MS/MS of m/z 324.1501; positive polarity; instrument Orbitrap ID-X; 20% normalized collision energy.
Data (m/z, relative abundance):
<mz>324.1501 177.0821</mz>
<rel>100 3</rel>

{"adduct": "[M+H]+", "formula": "C19H18FN3O", "fragments": "177.0821 C10H10FN2+", "smiles": "N#Cc1ccc(CN2CC3CC(C2)c2cccc(=O)n2C3)c(F)c1"}
